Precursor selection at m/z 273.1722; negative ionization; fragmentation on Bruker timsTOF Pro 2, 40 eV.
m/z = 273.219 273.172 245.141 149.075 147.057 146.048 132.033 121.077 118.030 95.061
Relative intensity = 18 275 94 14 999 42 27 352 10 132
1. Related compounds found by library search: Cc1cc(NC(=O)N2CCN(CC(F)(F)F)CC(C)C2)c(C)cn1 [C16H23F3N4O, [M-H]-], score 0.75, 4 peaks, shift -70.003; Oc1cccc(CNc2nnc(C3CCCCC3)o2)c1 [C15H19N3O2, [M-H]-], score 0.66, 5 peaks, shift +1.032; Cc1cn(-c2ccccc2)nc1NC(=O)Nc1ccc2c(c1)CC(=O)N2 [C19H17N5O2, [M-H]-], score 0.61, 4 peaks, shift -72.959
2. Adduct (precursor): [M-H]-
3. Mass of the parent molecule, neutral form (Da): 274.1794
4. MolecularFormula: C15H22N4O
5. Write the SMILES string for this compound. C1(N)CN(C(=O)Nc2cc(C)ncc2C)CC12CCC2
